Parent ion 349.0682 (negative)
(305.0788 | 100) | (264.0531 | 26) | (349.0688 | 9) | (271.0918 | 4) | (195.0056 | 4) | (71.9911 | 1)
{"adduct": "[M-H]-", "neutral_mass": "350.0759", "formula": "C16H18N2O3S2", "precursor_ion": "C16H17N2O3S2-", "smiles": "O=C(O)c1csc(CNC(=O)C2(c3cccs3)CCCCC2)n1", "instrument": "Bruker timsTOF Pro 2", "collision_energy": "20 eV", "ccs": "184.0"}
